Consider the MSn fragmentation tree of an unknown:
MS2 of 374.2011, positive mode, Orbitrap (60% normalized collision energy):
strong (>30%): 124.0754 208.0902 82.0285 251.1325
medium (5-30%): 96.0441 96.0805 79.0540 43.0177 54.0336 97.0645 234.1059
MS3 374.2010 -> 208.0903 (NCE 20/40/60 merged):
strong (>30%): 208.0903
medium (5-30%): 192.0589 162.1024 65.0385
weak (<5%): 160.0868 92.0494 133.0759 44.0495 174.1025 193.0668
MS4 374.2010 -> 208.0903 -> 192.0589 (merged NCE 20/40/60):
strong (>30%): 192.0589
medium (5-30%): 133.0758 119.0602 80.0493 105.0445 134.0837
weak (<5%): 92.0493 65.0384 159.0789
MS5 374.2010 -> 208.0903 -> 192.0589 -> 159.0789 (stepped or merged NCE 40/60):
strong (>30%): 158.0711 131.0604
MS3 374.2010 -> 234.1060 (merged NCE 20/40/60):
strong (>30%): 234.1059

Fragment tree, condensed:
C19H28N5OS+ -(C9H14N2O)-> C10H14N3S+ -(CH4)-> C9H10N3S+ -(HS)-> C9H9N3+
C19H28N5OS+ -(C7H12N2O)-> C12H16N3S+
Q: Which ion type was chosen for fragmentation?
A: [M+H]+
Q: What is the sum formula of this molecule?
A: C19H27N5OS
Q: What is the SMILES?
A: CSc1nc(C2CC2)cc(N2CCN(Cc3ncoc3C(C)C)CC2)n1
